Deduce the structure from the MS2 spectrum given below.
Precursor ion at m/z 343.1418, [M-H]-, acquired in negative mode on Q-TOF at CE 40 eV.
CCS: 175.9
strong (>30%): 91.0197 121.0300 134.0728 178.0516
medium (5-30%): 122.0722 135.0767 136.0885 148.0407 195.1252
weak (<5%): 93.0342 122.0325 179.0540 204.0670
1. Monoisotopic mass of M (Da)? 344.1485
2. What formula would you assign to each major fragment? 195.1252 C9H15N4O-; 178.0516 C9H8NO3-; 148.0407 C8H6NO2-; 136.0885 C7H10N3-; 134.0728 C7H8N3-; 122.0722 C6H8N3-; 121.0300 C7H5O2-; 91.0197 C6H3O-
3. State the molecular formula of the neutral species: C17H20N4O4
4. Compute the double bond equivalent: 10
5. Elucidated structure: Cc1n[nH]c(C2CCOC2CN(C)C(=O)c2ccc3c(c2)OCO3)n1
